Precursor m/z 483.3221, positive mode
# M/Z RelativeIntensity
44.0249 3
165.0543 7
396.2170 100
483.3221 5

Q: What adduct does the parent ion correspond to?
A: [M]+
Q: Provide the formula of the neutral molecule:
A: C29H43N2O4+
Q: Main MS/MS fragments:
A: 396.2170 C24H30NO4+
Q: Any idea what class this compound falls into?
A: Benzenoids > Benzene and substituted derivatives > Anilides
Q: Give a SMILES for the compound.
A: CC[N+](C)(CC)CCOC(=O)c1ccc(NC(=O)c2ccccc2OCCCCCCCC)cc1
Q: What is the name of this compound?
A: Otilonium
Q: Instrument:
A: Orbitrap ID-X
Q: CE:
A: NCE 30
